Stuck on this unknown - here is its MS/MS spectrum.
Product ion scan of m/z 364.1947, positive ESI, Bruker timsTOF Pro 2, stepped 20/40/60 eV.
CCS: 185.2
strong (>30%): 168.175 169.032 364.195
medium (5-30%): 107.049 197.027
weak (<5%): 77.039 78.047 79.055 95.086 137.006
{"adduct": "[M+H]+", "neutral_mass": "363.1868", "precursor_ion": "C20H30NO3S+", "fragments": "197.027 C9H9O3S+, 169.032 C8H9O2S+, 168.175 C11H22N+, 107.049 C7H7O+, 95.086 C7H11+", "diagnostic_ions": "77.039 = phenyl", "formula": "C20H29NO3S", "rdbe": "7", "groups": "amide; benzene ring; piperidine", "smiles": "CC1CCN(C(=O)Cc2ccccc2S(C)(=O)=O)CC12CCCCC2"}
